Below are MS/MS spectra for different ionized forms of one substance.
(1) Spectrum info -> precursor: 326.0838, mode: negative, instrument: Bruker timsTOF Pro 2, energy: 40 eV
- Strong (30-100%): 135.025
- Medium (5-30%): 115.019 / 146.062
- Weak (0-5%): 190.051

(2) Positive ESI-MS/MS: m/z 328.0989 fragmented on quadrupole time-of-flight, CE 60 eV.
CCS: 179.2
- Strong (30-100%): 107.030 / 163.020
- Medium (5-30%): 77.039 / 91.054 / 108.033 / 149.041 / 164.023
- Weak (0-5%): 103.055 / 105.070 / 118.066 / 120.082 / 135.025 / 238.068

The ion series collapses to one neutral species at 327.0911 from 326.0838 as [M-H]-, 327.0916 from 328.0989 as [M+H]+.
From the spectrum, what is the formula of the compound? C18H14FNO4. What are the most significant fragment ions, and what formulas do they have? from the [M+H]+ precursor, 238.068 C15H9FNO+, 163.020 C9H4FO2+, 135.025 C8H4FO+, 107.030 C7H4F+, 91.054 C7H7+. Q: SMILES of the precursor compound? Cc1cc(C)c(C(=O)O)cc1NC(=O)c1cc2cccc(F)c2o1.
